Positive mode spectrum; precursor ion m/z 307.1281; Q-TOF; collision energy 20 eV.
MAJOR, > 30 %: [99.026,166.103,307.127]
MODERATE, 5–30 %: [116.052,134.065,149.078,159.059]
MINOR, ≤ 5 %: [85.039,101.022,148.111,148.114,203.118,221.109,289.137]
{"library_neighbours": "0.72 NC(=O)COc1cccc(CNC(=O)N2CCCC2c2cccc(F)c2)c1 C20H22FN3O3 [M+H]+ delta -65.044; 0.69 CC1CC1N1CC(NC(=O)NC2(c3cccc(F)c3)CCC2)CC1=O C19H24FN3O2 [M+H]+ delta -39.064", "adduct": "[M+H-H2O]+", "formula": "C16H21FN2O2S", "smiles": "O=C(NCC1(O)CCSC1)NCC1(c2ccccc2F)CC1"}
